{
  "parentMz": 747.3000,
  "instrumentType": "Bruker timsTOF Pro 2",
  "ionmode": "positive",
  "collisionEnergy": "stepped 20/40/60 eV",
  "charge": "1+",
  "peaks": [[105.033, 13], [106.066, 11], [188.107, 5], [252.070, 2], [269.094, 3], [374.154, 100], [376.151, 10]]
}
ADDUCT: [2M+H]+
NEUTRAL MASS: 373.1460
FORMULA: C19H23N3O3S
SMILES: Cc1ccc(CNS(=O)(=O)C2CCCN(C(=O)c3ccccc3)C2)cn1
